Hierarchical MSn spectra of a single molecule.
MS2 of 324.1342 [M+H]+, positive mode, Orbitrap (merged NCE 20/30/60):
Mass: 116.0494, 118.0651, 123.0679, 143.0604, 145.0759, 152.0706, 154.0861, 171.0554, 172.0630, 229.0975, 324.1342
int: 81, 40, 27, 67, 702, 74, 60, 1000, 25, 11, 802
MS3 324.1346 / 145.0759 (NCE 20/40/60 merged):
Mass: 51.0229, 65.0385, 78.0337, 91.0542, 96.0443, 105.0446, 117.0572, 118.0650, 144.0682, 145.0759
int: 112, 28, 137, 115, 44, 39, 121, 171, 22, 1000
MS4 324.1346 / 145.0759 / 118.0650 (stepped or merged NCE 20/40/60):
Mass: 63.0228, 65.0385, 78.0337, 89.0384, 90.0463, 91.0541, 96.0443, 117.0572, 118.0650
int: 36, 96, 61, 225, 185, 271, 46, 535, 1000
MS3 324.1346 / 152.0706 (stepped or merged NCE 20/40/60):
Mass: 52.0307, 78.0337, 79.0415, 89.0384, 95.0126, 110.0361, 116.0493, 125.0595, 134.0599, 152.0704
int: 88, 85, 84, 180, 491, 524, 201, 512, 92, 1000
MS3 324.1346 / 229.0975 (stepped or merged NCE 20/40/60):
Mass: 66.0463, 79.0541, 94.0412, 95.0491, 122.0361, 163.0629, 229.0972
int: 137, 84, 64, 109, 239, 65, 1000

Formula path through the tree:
C18H18N3O3+, minus C9H9NO3 gives C9H9N2+, minus CHN gives C8H8N+
C18H18N3O3+, minus C10H8N2O gives C8H10NO2+
C18H18N3O3+, minus C5H5NO gives C13H13N2O2+
{"formula": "C18H17N3O3", "name": "N-(3,4-DIMETHOXYPHENYL)-1-(PYRIDIN-3-YL)-1H-PYRROLE-2-CARBOXAMIDE", "smiles": "COc1ccc(NC(=O)c2cccn2-c2cccnc2)cc1OC"}
